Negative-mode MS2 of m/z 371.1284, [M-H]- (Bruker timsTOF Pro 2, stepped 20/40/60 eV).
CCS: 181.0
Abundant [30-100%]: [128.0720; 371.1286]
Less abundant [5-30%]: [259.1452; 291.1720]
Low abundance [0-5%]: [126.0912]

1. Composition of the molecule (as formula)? C16H24N2O6S
2. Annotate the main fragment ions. 128.0720 C6H10NO2-
3. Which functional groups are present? carboxylic acid; methoxy; sulfonamide; benzene ring; piperidine
4. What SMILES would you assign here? COCC(NS(=O)(=O)N1CCC(C(=O)O)CC1)c1cccc(OC)c1
5. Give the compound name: 1-{[2-methoxy-1-(3-methoxyphenyl)ethyl]sulfamoyl}piperidine-4-carboxylic acid
